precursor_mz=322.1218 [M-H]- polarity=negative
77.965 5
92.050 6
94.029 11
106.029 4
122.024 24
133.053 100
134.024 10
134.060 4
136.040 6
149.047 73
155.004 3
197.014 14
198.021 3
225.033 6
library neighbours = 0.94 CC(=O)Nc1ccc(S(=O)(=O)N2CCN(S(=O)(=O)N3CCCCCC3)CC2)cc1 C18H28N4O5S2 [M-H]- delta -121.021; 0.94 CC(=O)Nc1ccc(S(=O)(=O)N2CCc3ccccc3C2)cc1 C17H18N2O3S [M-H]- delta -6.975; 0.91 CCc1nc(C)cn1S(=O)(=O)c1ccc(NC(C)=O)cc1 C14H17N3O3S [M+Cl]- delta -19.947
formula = C15H21N3O3S
fragments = 225.033 C9H9N2O3S-, 197.014 C8H7NO3S-, 133.053 C8H7NO-, 92.050 C6H6N-, 77.965 NO2S-
smiles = c1cc(S(=O)(=O)N2CC(N3CCCC3)C2)ccc1NC(C)=O
instrument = Orbitrap ID-X
collision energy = NCE 60
